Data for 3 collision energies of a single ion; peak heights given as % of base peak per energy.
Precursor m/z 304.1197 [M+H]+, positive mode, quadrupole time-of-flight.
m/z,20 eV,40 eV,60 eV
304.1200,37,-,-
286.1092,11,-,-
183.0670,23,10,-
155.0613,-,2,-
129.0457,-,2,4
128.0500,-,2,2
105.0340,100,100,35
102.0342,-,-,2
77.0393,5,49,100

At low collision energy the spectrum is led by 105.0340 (C7H5O+); at high energy, 77.0393 (C6H5+) takes over.
Major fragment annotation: 286.1092 C17H12N5+; 183.0670 C10H7N4+; 105.0340 C7H5O+; 77.0393 C6H5+. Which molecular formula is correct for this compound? C17H13N5O. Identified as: N-({[1,2,4]triazolo[1,5-c]quinazolin-2-yl}methyl)benzamide. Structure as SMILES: O=C(NCc1nc2c3ccccc3ncn2n1)c1ccccc1.
